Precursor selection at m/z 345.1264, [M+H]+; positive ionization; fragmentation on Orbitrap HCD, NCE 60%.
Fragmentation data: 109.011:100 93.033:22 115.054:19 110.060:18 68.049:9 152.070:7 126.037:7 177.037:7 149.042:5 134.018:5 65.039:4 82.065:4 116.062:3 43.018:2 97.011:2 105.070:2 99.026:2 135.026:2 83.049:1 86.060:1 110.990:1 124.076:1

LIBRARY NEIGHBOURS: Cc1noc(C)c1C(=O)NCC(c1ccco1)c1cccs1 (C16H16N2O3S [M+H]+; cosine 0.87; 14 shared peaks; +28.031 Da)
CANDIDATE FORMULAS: C16H22F2N2S2 (-0.4 ppm), C16H22FO5P (+0.7 ppm), C18H20N2O3S (-1.0 ppm); 39 CHNOPSFCl formulas within 5 ppm
FORMULA: C18H20N2O3S
FRAGMENTS: 152.070 C8H10NO2+; 110.060 C6H8NO+; 109.011 C6H5S+; 93.033 C6H5O+; 68.049 C4H6N+
GROUPS: amide; furan; thiophene
SMILES: Cc1noc(C)c1CCC(=O)NCC(c1ccsc1)c1ccco1
